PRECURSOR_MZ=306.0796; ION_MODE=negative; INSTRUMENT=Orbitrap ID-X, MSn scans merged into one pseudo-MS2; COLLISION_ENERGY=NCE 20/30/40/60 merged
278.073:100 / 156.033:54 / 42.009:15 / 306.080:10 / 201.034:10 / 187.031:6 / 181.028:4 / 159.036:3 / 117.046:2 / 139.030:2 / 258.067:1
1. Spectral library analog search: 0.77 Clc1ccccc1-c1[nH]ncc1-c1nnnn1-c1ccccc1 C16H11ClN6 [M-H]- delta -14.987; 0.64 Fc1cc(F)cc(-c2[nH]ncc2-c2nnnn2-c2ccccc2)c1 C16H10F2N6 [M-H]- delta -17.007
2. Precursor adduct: [M-H]-
3. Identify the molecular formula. C16H10FN5O
4. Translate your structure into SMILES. n1nnn(-c2ccccc2)c1-c1cnoc1-c1ccccc1F
